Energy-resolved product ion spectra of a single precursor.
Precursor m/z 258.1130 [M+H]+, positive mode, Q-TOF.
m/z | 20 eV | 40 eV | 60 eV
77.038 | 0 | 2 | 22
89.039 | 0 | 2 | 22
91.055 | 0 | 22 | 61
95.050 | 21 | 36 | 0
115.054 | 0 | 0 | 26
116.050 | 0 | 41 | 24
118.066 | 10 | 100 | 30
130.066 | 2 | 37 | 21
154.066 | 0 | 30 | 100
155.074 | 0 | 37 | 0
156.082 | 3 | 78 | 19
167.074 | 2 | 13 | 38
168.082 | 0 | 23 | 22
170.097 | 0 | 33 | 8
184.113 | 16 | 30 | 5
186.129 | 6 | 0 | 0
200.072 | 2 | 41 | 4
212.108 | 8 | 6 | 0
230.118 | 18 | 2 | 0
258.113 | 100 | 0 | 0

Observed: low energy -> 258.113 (C15H16NO3+) base peak; high energy -> 154.066 (C11H8N+) base peak.
{"fragments": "230.118 C14H16NO2+, 200.072 C12H10NO2+, 184.113 C13H14N+, 170.097 C12H12N+, 168.082 C12H10N+, 167.074 C12H9N+, 156.082 C11H10N+, 155.074 C11H9N+", "formula": "C15H15NO3", "smiles": "O=C(O)C1CN(C(=O)C2CC23CC3)c2ccccc21", "name": "1-{spiro[2.2]pentane-1-carbonyl}-2,3-dihydro-1H-indole-3-carboxylic acid"}
